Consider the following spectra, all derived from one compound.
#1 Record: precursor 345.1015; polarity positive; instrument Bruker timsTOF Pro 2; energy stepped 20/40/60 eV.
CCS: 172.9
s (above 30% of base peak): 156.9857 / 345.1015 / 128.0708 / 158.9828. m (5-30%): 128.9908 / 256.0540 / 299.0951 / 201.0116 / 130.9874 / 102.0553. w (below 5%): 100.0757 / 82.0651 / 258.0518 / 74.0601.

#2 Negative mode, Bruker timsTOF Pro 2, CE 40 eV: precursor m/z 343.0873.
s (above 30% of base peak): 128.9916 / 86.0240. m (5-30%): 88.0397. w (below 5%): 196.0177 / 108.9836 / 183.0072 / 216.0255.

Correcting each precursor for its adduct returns 344.0942 from 345.1015 as [M+H]+, 344.0946 from 343.0873 as [M-H]-.
Formula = C15H18ClFN2O4
Fragments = from the [M-H]- precursor, 128.9916 C6H3ClF-, 108.9836 C6H2Cl-, 88.0397 C3H6NO2-, 86.0240 C3H4NO2-
Smiles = OC(=O)CN(C)CC1CN(C(=O)c2ccc(Cl)cc2F)CCO1
